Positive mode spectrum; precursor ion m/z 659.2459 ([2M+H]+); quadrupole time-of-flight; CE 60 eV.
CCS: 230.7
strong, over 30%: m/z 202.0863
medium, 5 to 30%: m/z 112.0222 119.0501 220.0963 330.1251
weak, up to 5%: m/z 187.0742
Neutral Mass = 329.1198
Formula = C17H19N3O2S
Name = N-[(4-methyl-1,3-thiazol-2-yl)methyl]-3-[(2-oxopyrrolidin-1-yl)methyl]benzamide
Smiles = Cc1csc(CNC(=O)c2cccc(CN3CCCC3=O)c2)n1
